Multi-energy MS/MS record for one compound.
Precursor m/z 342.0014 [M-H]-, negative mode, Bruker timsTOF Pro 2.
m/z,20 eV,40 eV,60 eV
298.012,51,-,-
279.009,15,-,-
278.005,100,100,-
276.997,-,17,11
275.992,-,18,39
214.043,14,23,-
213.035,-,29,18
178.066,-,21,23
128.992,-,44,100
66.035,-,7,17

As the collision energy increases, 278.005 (C13H9ClNO2S-) gives way to 128.992 (C6H3ClF-) as the dominant ion.
Dominant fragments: 298.012 C13H10ClFNO2S-; 278.005 C13H9ClNO2S-; 128.992 C6H3ClF-. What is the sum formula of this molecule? C14H11ClFNO4S. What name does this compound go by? 2-[3-(5-chloro-2-fluorobenzenesulfonamido)phenyl]acetic acid. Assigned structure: O=C(O)Cc1cccc(NS(=O)(=O)c2cc(Cl)ccc2F)c1.
